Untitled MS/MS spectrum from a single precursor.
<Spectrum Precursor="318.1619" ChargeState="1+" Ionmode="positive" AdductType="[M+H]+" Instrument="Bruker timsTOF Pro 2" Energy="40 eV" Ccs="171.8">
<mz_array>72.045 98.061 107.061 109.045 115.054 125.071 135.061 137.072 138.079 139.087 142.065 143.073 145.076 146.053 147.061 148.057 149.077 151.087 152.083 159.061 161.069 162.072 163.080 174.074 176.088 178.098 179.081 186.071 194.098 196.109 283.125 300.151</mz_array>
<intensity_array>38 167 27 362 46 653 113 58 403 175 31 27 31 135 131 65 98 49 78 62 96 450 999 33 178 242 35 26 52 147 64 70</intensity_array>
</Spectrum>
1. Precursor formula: C17H21FN3O2+
2. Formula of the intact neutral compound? C17H20FN3O2
3. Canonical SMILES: CCc1cc(O)nc(CN2CC(O)CC2c2ccc(F)cc2)n1
